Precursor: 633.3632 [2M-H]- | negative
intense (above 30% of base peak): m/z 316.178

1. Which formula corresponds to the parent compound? C16H23N5O2
2. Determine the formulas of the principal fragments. 316.178 C16H22N5O2-
3. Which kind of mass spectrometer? Bruker timsTOF Pro 2
4. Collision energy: 20 eV
5. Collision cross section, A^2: 245.0
